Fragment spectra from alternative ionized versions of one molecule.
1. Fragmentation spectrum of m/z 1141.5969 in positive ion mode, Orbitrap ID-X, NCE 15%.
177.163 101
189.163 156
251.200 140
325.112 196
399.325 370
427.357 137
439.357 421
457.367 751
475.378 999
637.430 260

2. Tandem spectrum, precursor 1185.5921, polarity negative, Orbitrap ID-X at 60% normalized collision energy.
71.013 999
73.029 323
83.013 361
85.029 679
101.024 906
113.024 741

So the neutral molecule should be 1140.5896 from 1141.5969 as [M+H]+, 1140.5939 from 1185.5921 as [M+HCOO]-.
formula: C54H92O25
fragments: from the [M+HCOO]- precursor, 101.024 C4H5O3-; 85.029 C4H5O2-; 83.013 C4H3O2-; 73.029 C3H5O2-; 71.013 C3H3O2-
np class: Terpenoids > Triterpenoids
smiles: CC(COC1OC(CO)C(O)C(O)C1O)C1CCC2(CCC3(C)C(CCC4C5(C)CCC(OC6OC(CO)C(O)C(O)C6OC6OC(CO)C(O)C(O)C6O)C(C)(COC6OC(CO)C(O)C(O)C6O)C5CCC43C)C2O)CO1
name: Hosenkoside K
